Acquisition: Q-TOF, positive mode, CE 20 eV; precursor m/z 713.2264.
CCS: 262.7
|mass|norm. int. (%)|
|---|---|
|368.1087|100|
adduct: [2M+Na]+
neutral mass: 345.1188
formula: C16H18F3NO4
